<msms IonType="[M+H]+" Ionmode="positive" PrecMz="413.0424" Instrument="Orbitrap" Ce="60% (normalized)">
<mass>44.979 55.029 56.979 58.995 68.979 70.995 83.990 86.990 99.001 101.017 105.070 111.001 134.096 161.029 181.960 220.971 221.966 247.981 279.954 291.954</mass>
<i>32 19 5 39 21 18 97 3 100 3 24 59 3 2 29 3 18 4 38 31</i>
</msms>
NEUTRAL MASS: 412.0357
FORMULA: C19H17BrN4S
SMILES: Brc1ccc(-c2nnc3sc(CNCCc4ccccc4)cn23)cc1
